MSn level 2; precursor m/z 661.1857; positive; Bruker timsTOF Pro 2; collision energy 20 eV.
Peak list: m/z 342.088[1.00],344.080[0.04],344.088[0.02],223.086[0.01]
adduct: [2M+Na]+
formula: C15H17N3O3S
fragments: 342.088 C15H17N3NaO3S+
